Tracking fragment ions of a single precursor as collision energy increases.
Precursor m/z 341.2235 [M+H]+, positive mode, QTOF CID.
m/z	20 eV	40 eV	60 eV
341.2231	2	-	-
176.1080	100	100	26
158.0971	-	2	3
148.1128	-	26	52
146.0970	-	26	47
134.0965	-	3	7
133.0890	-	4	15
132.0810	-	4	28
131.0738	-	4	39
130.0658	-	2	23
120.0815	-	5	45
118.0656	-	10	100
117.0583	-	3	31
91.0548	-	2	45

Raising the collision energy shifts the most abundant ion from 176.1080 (C11H14NO+) to 118.0656 (C8H8N+).
Fragment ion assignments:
176.1080 C11H14NO+, 148.1128 C10H14N+, 146.0970 C10H12N+, 133.0890 C9H11N+, 132.0810 C9H10N+, 131.0738 C9H9N+, 130.0658 C9H8N+, 120.0815 C8H10N+
Which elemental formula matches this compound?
C21H28N2O2
2D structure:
CCOC(CNCc1ccccc1N1CCOCC1)c1ccccc1
